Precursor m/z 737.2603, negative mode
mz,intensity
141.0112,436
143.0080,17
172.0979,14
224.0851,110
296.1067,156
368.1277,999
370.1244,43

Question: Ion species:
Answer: [2M-H]-
Question: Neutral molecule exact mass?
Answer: 369.1343
Question: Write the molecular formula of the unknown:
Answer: C18H24ClNO5
Question: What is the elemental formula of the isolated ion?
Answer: C36H47Cl2N2O10-
Question: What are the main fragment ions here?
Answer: 368.1277 C18H23ClNO5-, 296.1067 C15H19ClNO3-, 224.0851 C12H15ClNO-, 141.0112 C7H6ClO-
Question: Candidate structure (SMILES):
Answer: Cc1cc(OC(C)C(=O)N(CCC(=O)O)C2CCOCC2)ccc1Cl
Question: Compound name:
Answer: 3-[2-(4-chloro-3-methylphenoxy)-N-(oxan-4-yl)propanamido]propanoic acid
Question: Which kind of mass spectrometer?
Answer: Bruker timsTOF Pro 2
Question: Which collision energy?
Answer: 20/40/60 eV combined
Question: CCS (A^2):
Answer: 271.2
